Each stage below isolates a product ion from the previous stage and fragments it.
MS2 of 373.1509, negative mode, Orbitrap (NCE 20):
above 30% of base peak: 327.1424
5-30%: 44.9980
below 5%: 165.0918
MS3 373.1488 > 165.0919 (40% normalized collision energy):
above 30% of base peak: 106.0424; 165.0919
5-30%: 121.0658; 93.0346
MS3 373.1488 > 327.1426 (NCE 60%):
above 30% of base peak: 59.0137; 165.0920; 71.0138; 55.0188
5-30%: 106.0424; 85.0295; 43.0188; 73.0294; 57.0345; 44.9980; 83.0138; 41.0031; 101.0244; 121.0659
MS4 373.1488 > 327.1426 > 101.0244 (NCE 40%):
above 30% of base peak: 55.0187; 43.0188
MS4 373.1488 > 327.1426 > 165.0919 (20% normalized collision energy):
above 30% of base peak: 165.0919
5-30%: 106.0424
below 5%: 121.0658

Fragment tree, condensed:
C17H25O9- -(C7H12O7)-> C10H13O2-
C17H25O9- -(CH2O2)-> C16H23O7- -(C12H18O4)-> C4H5O3-
C17H25O9- -(CH2O2)-> C16H23O7- -(C6H10O5)-> C10H13O2-
Adduct	[M+HCOO]-
Formula	C16H24O7
Smiles	CC(O)CCc1ccc(OC2OC(CO)C(O)C(O)C2O)cc1
